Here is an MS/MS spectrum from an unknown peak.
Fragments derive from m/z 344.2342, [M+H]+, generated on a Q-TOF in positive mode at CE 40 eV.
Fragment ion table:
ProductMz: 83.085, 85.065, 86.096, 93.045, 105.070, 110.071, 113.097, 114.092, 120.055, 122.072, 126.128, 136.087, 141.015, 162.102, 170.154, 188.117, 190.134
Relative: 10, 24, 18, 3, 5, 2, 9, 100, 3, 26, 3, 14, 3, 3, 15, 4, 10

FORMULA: C20H29N3O2
SMILES: CCN(Cc1nc(Cc2ccccc2C)no1)C1CCOC(C)(C)C1
